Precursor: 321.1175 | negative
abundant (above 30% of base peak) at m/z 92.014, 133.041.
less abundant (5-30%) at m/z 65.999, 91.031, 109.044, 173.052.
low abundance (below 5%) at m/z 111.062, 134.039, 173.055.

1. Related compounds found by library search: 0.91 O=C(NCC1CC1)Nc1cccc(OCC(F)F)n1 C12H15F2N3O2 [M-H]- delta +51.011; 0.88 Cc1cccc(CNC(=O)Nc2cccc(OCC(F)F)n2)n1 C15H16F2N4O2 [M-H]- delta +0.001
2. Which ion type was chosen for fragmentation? [M-H]-
3. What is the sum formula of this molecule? C15H16F2N4O2
4. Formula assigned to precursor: C15H15F2N4O2-
5. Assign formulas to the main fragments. 133.041 C7H5N2O-; 92.014 C5H2NO-
6. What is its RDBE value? 9
7. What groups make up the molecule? urea; pyridine
8. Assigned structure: C(C)(NC(=O)Nc1cccc(OCC(F)F)n1)c1cccnc1
9. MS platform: Bruker timsTOF Pro 2
10. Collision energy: 40 eV
11. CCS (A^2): 178.2
